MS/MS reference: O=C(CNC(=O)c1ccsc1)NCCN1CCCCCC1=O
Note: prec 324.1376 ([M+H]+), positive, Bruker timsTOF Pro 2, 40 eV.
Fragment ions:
**major [above 30% of base peak]** 110.9902 [C5H3OS+], 140.1076 [C8H14NO+]
**moderate [5-30%]** 101.1074 [C5H13N2+], 143.1548 [C8H19N2+]
**minor [below 5%]** 112.1122 [C7H14N+], 140.0173 [C6H6NOS+]
Ion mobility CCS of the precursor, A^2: 170.4
